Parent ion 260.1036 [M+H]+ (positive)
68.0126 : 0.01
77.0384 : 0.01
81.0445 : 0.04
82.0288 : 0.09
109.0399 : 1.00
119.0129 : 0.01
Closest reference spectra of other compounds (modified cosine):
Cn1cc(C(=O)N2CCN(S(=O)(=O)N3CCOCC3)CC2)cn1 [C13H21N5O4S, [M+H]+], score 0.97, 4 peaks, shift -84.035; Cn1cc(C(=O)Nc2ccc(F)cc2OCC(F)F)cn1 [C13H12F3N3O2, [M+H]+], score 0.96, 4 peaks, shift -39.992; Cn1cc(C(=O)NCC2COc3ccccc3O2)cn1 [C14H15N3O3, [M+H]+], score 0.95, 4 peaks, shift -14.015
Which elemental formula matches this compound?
C13H13N3O3
Key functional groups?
ester; amide; methoxy; benzene ring; pyrazole
What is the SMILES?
COC(=O)c1ccc(NC(=O)c2cnn(C)c2)cc1
Instrument:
Bruker timsTOF Pro 2
CE:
60 eV
Collision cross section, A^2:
161.3
